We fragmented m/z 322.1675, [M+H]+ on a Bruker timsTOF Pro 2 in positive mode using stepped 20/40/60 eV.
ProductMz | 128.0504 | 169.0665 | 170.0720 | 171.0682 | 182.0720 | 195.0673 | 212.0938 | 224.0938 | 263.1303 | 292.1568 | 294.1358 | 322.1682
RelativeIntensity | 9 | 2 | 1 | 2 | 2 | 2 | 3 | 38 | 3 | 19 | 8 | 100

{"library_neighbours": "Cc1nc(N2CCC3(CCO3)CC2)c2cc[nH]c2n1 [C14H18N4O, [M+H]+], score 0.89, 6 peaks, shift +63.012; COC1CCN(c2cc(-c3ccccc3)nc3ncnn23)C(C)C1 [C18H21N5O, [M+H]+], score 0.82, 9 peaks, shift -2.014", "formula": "C18H19N5O", "fragments": "294.1358 C16H16N5O+, 292.1568 C17H18N5+, 224.0938 C12H10N5+", "smiles": "c1ccc(-c2cc(N3CCC4(CCO4)CC3)n3ncnc3n2)cc1"}
